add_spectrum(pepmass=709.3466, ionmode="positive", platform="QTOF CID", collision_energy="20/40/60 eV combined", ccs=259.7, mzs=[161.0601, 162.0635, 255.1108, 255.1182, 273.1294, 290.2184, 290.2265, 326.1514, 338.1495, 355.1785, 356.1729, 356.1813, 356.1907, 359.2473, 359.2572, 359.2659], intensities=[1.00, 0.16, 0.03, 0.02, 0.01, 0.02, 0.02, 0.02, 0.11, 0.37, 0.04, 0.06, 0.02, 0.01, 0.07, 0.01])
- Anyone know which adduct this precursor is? [2M+H]+
- Suggest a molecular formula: C19H22N4O3
- Structure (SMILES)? COc1ccc2oc(CNC3CCC(=O)NC3c3cnn(C)c3)cc2c1
